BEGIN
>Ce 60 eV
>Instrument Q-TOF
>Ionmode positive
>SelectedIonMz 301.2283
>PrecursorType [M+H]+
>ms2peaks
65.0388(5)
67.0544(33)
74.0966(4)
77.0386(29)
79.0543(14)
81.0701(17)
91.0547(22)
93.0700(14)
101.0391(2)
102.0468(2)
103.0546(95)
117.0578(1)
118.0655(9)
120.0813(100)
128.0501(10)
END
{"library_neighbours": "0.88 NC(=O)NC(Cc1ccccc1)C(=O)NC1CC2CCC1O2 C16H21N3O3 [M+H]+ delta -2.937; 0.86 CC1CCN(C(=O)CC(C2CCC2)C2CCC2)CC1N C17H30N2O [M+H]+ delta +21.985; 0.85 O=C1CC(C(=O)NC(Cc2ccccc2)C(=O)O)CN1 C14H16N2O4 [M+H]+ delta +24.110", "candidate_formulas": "C17H33O2P (-2.6 ppm), C19H28N2O (+2.9 ppm), C9H26F2N8O (+4.2 ppm), C16H32N2OS (-8.4 ppm); 8 CHNOPSFCl formulas within 10 ppm", "formula": "C19H28N2O", "precursor_ion": "C19H29N2O+", "fragments": "120.0813 C8H10N+; 103.0546 C8H7+; 67.0544 C5H7+", "diagnostic_ions": "91.0547 = benzyl/tropylium; 77.0386 = phenyl", "groups": "amide; tertiary amine; benzene ring", "smiles": "CCN(CC)C(CNC(=O)CC1C=CCC1)c1ccccc1"}
